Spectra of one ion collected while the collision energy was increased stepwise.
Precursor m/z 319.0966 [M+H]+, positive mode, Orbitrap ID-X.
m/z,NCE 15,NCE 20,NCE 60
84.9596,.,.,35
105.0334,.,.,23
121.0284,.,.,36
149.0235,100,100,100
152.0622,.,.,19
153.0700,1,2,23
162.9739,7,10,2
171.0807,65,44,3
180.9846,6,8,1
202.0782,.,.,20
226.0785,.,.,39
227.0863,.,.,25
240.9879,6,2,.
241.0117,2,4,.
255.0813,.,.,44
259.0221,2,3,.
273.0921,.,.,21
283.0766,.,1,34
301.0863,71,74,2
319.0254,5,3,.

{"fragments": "301.0863 C20H13O3+; 283.0766 C20H11O2+; 273.0921 C19H13O2+; 255.0813 C19H11O+; 227.0863 C18H11+; 226.0785 C18H10+; 171.0807 C12H11O+; 153.0700 C12H9+", "formula": "C20H14O4", "class": "Benzene and substituted derivatives / Benzophenones", "smiles": "O=C(O)c1ccccc1C(=O)c1ccc(O)c(-c2ccccc2)c1", "name": "Fendizoic acid"}
